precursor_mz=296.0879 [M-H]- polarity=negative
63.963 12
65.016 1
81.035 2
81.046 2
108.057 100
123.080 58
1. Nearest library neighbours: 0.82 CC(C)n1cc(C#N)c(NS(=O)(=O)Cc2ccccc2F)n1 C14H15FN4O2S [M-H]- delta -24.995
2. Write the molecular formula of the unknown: C13H16FN3O2S
3. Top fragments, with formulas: 63.963 O2S-
4. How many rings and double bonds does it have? 7
5. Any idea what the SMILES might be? CC(C)n1nccc1NS(=O)(=O)Cc1cccc(F)c1
6. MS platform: Bruker timsTOF Pro 2
7. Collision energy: 40 eV
8. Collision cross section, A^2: 164.1
